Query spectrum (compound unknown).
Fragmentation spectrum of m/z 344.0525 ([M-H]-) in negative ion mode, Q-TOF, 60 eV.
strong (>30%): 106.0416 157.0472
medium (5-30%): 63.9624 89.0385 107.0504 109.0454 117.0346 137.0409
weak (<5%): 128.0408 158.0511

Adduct [M-H]- -> M = 344.0525 + 1.0073 = 345.0598 Da
10 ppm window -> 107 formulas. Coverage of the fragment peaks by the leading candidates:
C13H13F2N3O4S +0.8 ppm, 100%
C16H15N3O2S2 -2.3 ppm, 100%
C10H14F3N3O5S -2.5 ppm, 100%
The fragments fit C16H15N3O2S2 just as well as C13H13F2N3O4S, but the true formula is C13H13F2N3O4S (+0.8 ppm, RDBE 8).
Proposed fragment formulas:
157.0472 C8H7F2O-, loss of C5H5N3O3S
137.0409 C8H6FO-, loss of C5H6FN3O3S
117.0346 C8H5O-, loss of C5H7F2N3O3S
109.0454 C7H6F-, loss of C6H6FN3O4S
106.0416 C5H4N3-, loss of C8H8F2O4S
Identity: 3-{[4-(difluoromethoxy)phenyl]methanesulfonyl}-4-(prop-2-en-1-yl)-4,5-dihydro-1H-1,2,4-triazol-5-one, C13H13F2N3O4S, structure C=CCn1c(S(=O)(=O)Cc2ccc(OC(F)F)cc2)n[nH]c1=O.
